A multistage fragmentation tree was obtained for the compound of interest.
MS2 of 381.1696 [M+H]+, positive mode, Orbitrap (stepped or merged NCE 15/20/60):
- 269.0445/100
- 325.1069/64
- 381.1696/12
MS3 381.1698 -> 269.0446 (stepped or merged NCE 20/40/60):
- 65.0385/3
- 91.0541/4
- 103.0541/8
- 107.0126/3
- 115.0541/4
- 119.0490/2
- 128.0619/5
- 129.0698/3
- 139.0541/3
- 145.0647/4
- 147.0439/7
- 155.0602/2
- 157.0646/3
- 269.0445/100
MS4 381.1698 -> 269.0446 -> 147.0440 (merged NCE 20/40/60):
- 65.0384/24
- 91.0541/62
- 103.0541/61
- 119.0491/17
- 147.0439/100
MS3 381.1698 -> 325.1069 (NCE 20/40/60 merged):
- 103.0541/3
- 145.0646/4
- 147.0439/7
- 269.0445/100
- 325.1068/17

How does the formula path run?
C23H25O5+ -(C8H16)-> C15H9O5+
C23H25O5+ -(C4H8)-> C19H17O5+
1. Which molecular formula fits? C23H24O5
2. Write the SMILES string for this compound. CC(C)=CCc1c(O)c(CC=C(C)C)c2oc3c(O)cccc3c(=O)c2c1O
3. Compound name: 8-Desoxygartanin
